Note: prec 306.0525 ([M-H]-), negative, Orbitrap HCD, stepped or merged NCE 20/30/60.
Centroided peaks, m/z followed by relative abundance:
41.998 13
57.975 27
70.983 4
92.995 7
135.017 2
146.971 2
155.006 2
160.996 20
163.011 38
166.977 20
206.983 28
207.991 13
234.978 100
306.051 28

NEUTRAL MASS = 307.0602
PRECURSOR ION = C11H11F3N3O2S-
FRAGMENTS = 41.998 CNO-
DIAGNOSTIC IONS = 41.998 = cyanate
FORMULA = C11H12F3N3O2S
RDBE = 6
GROUPS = amide; thioether; pyrrolidine; pyrimidine; trifluoromethyl
SMILES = O=C(CSc1nc(=O)cc(C(F)(F)F)[nH]1)N1CCCC1
